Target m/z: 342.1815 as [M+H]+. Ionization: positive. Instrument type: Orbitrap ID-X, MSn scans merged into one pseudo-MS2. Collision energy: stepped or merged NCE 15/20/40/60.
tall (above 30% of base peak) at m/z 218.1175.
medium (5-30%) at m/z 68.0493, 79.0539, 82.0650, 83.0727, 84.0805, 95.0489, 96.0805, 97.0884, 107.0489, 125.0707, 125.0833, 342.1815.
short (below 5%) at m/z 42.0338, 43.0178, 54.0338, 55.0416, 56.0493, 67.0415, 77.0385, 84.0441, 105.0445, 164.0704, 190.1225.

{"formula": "C19H23N3O3", "fragments": "218.1175 C13H16NO2+, 125.0833 C7H11NO+, 125.0707 C6H9N2O+, 107.0489 C7H7O+, 68.0493 C4H6N+", "diagnostic_ions": "84.0805 = tetrahydropyridinium (piperidine type)", "smiles": "Cc1cc(OC2CCCN(C(=O)COc3ccccc3)C2)nc(C)n1"}
